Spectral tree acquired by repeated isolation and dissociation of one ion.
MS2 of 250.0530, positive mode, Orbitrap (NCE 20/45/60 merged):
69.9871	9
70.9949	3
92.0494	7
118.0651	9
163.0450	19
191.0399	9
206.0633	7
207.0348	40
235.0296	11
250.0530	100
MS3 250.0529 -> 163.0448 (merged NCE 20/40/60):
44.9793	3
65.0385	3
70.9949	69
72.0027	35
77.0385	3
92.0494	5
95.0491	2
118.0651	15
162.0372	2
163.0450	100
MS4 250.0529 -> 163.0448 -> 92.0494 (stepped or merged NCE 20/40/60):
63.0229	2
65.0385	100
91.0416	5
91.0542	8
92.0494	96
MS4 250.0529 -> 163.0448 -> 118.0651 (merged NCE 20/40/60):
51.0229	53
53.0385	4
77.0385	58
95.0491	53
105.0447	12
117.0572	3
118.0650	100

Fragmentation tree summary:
C12H12NO3S+ -(C3H3O3)-> C9H9NS+ -(CHS)-> C8H8N+
Adduct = [M+H]+
Formula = C12H11NO3S
Smiles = COc1cccc(-c2nc(C)c(C(=O)O)s2)c1
